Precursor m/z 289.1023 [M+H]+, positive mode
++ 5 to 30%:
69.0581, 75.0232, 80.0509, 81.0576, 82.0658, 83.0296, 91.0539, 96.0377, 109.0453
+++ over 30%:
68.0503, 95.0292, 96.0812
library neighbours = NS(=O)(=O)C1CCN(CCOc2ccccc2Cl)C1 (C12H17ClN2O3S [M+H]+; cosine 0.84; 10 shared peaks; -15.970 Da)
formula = C12H17FN2O3S
fragments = 96.0812 C6H10N+; 95.0292 C6H4F+; 68.0503 C4H6N+
rdbe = 5
smiles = NS(=O)(=O)C1CCN(CCOc2ccc(F)cc2)C1
instrument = Bruker timsTOF Pro 2
collision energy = 60 eV
ccs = 166.9
